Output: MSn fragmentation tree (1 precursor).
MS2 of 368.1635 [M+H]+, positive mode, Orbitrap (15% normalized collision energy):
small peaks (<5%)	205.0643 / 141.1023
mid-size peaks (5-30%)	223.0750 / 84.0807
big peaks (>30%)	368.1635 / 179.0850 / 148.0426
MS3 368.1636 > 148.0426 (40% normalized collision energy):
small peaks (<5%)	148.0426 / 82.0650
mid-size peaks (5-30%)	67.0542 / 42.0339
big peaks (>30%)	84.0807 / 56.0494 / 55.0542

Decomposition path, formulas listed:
C17H26N3O4S+ -(C12H16N2O2)-> C5H10NO2S+
FORMULA	C17H25N3O4S
SMILES	CNS(=O)(=O)C1CCN(C(=O)NC2COc3c(C)cccc3C2)CC1
